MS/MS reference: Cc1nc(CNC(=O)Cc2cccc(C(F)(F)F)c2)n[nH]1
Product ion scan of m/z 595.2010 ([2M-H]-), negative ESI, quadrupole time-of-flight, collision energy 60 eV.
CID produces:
mz,intensity
82.041,4
111.068,100
159.043,9
185.022,31
